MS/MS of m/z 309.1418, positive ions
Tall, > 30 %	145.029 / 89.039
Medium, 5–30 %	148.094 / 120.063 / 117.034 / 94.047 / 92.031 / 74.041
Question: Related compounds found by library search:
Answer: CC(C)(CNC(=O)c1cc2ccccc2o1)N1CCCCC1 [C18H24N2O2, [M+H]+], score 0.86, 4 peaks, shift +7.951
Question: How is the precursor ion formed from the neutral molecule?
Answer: [M+H]+
Question: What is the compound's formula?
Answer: C16H18F2N2O2
Question: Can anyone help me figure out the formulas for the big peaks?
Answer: 148.094 C7H12F2N+; 145.029 C9H5O2+; 120.063 C5H8F2N+; 117.034 C8H5O+; 94.047 C3H6F2N+; 92.031 C3H4F2N+; 89.039 C7H5+; 74.041 C3H5FN+
Question: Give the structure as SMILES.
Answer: O=C(NCC1CCCN1CC(F)F)c1coc2ccccc12
Question: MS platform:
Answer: Bruker timsTOF Pro 2
Question: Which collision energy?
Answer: 60 eV
Question: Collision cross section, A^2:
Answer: 169.9
